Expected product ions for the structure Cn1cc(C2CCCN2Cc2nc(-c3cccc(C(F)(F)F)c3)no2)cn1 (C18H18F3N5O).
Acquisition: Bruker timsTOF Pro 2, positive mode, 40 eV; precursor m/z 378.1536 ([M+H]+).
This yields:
# ProductMz;Relative intensity;label
212.0680;3;
199.0475;5;C9H6F3N2+
187.0473;3;C8H6F3N2+
164.1183;30;C9H14N3+
147.0915;3;C9H11N2+
135.0918;98;C8H11N2+
133.0761;7;C8H9N2+
120.0684;3;
109.0761;3;C6H9N2+
108.0807;5;C7H10N+
97.0758;4;C5H9N2+
95.0604;100;C5H7N2+
94.0652;8;C6H8N+
93.0577;2;
82.0650;4;C5H8N+
